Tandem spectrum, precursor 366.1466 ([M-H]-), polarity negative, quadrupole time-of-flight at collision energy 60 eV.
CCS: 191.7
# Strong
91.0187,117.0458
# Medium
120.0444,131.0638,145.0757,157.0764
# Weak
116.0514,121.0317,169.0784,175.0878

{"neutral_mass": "367.1532", "precursor_ion": "C20H20N3O4-", "fragments": "131.0638 C8H7N2-; 121.0317 C7H5O2-; 116.0514 C8H6N-; 91.0187 C6H3O-", "formula": "C20H21N3O4", "rdbe": "12", "groups": "amide; lactam; aniline nitrogen; benzene ring", "smiles": "O=C(CNc1ccccc1N1CCCC1=O)NCc1ccc2c(c1)OCO2"}
